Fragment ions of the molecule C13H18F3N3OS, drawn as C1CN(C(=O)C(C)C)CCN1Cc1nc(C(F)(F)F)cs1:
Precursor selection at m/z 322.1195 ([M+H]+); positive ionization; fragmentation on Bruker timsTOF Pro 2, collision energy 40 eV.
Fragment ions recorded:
LOW, ≤ 5 %: 70.066 [C4H8N+]; 84.069 [C4H8N2+]; 165.994 [C5H3F3NS+]; 252.079 [C9H13F3N3S+]
MID, 5–30 %: 114.092 [C6H12NO+]; 140.108 [C8H14NO+]
HIGH, > 30 %: 99.092 [C5H11N2+]; 169.134 [C9H17N2O+]
Collision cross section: 175.6
